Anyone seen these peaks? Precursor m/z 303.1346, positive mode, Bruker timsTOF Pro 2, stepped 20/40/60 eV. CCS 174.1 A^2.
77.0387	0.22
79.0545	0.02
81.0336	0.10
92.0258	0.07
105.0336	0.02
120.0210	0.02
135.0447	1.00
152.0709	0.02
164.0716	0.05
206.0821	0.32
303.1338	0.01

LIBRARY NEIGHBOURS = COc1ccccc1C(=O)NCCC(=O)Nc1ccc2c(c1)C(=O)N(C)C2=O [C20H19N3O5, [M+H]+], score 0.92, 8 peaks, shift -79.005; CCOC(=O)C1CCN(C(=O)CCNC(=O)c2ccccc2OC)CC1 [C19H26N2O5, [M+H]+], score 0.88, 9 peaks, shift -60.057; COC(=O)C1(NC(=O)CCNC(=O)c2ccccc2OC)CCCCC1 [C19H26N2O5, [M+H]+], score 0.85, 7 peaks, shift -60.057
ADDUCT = [M+H]+
FORMULA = C16H18N2O4
FRAGMENTS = 206.0821 C11H12NO3+; 135.0447 C8H7O2+; 77.0387 C6H5+
DIAGNOSTIC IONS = 135.0447 = methylenedioxybenzyl or methoxybenzoyl, 77.0387 = phenyl
SMILES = COc1ccccc1C(=O)NCCC(=O)NCc1ccco1
